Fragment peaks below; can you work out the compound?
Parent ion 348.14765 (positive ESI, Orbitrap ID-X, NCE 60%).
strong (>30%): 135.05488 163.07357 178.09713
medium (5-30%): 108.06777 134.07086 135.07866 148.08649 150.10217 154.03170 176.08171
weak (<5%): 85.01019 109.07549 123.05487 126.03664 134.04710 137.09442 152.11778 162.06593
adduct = [M+H]+
formula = C16H21N5O2S
groups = aniline nitrogen, urea, pyridine, thiazole
smiles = Cc1ccc(NC(=O)NCc2nc3c(s2)COCC3)c(N(C)C)n1
